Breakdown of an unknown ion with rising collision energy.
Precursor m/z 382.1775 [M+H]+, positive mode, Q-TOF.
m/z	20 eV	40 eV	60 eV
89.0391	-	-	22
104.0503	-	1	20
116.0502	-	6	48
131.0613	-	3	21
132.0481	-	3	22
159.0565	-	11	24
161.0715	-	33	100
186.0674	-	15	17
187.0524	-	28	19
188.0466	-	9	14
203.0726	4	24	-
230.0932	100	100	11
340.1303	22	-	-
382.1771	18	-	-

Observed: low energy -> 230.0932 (C12H12N3O2+) base peak; high energy -> 161.0715 (C9H9N2O+) base peak.
{"fragments": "340.1303 C18H18N3O4+; 230.0932 C12H12N3O2+; 186.0674 C10H8N3O+; 161.0715 C9H9N2O+; 159.0565 C9H7N2O+; 131.0613 C8H7N2+; 116.0502 C8H6N+; 104.0503 C7H6N+", "formula": "C21H23N3O4", "smiles": "CC(C)c1noc2nc(C3CC3)cc(C(=O)N3CCOCC3c3ccco3)c12"}
